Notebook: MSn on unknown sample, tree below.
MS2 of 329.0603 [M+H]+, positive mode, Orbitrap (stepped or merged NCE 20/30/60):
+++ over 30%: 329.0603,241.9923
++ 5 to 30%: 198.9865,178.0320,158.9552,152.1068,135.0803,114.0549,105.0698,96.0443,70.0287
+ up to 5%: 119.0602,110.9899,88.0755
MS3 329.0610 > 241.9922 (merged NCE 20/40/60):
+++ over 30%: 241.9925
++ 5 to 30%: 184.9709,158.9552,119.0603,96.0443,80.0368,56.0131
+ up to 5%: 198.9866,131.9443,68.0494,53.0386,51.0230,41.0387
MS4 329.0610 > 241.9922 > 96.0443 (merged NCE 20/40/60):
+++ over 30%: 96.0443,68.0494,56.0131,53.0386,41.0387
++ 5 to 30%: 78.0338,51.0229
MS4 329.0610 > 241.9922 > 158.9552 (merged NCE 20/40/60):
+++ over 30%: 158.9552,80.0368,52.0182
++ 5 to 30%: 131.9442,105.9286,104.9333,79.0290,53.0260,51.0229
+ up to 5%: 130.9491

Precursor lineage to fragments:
C12H18BrN4O2+ -(C4H9NO)-> C8H9BrN3O+ -(C3H3BrN2)-> C5H6NO+
C12H18BrN4O2+ -(C4H9NO)-> C8H9BrN3O+ -(C4H5NO)-> C4H4BrN2+
{"formula": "C12H17BrN4O2", "smiles": "C(=O)(N1CCOCC1)N1CC(Cn2cc(Br)cn2)C1"}
